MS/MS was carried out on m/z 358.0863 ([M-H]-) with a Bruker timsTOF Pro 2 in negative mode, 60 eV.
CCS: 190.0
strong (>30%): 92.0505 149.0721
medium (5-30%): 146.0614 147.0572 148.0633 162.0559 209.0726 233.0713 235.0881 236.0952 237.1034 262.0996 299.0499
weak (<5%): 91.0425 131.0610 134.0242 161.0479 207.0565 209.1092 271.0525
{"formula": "C17H17N3O4S", "smiles": "CNC(=O)c1ccc(NS(=O)(=O)c2ccc3c(c2)CCC(=O)N3)cc1"}
